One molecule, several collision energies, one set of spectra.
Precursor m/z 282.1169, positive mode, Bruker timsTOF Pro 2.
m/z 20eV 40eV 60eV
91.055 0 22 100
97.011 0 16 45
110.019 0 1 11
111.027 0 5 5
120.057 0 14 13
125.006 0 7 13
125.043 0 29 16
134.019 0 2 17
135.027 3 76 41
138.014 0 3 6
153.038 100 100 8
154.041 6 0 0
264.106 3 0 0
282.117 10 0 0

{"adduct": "[M+H]+", "fragments": "153.038 C8H9OS+, 135.027 C8H7S+, 134.019 C8H6S+, 125.043 C7H9S+, 110.019 C6H6S+", "formula": "C14H19NO3S", "smiles": "C(=O)(c1sccc1C(C)C)N1CCCC(C(=O)O)C1"}
